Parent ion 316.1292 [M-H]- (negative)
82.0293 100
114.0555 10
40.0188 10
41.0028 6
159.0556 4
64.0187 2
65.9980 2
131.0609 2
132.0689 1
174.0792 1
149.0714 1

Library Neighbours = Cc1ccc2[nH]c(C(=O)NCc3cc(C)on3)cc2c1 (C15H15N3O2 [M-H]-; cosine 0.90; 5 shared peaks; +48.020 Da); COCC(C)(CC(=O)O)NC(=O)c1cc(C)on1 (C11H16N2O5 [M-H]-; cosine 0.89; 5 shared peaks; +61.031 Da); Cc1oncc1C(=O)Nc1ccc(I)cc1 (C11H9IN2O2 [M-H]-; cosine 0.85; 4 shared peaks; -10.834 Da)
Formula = C16H19N3O4
Precursor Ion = C16H18N3O4-
Fragments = 159.0556 C9H7N2O-, 114.0555 C5H8NO2-, 82.0293 C4H4NO-, 41.0028 C2HO-, 40.0188 C2H2N-
Smiles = Cc1cc(-n2c(C)cc(C(=O)N3CCCC3C(=O)O)c2C)no1
Instrument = Orbitrap ID-X
Collision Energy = 60% (normalized)
